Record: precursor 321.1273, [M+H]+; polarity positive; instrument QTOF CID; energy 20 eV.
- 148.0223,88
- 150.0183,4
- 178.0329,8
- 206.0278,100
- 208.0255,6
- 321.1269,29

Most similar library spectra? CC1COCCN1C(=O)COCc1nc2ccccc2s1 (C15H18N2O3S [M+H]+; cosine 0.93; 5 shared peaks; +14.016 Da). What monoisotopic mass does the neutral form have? 320.1195. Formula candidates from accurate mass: C16H20N2O3S (+1.7 ppm), C15H22ClFO4 (+3.0 ppm), C10H22F2N2O5S (-5.4 ppm), C13H24N2O3S2 (-8.8 ppm); 55 CHNOPSFCl formulas within 10 ppm. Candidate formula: C16H20N2O3S. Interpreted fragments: 206.0278 C10H8NO2S+; 178.0329 C9H8NOS+; 148.0223 C8H6NS+. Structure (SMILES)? CCC1CN(C(=O)COCc2nc3ccccc3s2)CCO1.
